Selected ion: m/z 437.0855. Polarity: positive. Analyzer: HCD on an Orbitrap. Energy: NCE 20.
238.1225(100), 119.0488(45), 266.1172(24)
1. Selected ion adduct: [M+H]+
2. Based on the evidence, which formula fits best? C23H21BrN2O2
3. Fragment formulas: 266.1172 C17H16NO2+; 238.1225 C16H16NO+; 119.0488 C8H7O+
4. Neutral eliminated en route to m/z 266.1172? C6H6BrN
5. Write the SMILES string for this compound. C(c1ccccc1)C(NC(=O)c1ccc(C)cc1)C(=O)Nc1ccc(Br)cc1
